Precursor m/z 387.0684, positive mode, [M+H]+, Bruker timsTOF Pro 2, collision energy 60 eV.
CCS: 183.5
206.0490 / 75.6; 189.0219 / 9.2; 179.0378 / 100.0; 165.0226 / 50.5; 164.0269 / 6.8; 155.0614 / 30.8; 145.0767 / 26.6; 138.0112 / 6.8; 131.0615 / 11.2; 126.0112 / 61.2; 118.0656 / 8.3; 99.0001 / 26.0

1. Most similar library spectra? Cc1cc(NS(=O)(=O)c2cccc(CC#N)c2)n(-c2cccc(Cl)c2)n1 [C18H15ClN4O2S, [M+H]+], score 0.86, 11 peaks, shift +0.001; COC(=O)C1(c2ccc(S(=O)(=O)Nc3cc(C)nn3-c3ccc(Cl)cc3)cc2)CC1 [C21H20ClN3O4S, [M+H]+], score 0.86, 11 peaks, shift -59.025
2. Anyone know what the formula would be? C18H15ClN4O2S
3. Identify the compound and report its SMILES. Cc1cc(NS(=O)(=O)c2cccc(CC#N)c2)n(-c2ccc(Cl)cc2)n1
